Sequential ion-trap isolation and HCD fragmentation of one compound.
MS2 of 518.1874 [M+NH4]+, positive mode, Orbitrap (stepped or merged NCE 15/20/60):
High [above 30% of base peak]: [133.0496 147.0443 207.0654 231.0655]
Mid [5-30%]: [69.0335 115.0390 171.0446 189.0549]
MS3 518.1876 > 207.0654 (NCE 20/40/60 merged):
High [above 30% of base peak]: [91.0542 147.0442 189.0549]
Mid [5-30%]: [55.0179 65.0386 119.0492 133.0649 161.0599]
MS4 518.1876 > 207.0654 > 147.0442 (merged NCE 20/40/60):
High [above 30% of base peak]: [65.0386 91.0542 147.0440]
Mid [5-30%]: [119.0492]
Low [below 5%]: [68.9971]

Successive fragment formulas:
C22H32NO13+ -(C11H21NO9)-> C11H11O4+ -(C2H4O2)-> C9H7O2+
{"formula": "C22H28O13", "smiles": "O=C(O)CCc1cc2ccoc2cc1OC1OC(COC2OCC(O)(CO)C2O)C(O)C(O)C1O"}
